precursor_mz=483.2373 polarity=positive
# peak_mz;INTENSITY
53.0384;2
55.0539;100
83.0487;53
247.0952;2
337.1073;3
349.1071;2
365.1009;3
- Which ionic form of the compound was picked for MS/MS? [M+H-H2O]+
- exact_mass_neutral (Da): 500.2410
- Formula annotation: C28H36O8
- What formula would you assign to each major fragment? 365.1009 C21H17O6+, 83.0487 C5H7O+, 55.0539 C4H7+
- From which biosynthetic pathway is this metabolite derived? Shikimates and Phenylpropanoids; Lignans; Dibenzocyclooctadienes lignans
- What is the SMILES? CC=C(C)C(=O)Oc1c(OC)c(OC)cc2c1-c1c(cc(OC)c(OC)c1OC)CC(C)(O)C(C)C2
- Organism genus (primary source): Schisandra
- Which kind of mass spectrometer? Orbitrap ID-X
- Collision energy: NCE 60%
